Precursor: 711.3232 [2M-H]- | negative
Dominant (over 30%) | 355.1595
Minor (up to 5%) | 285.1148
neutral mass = 356.1660
formula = C16H22F2N4O3
precursor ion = C32H43F4N8O6-
instrument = Bruker timsTOF Pro 2
collision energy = 20 eV
ccs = 231.8
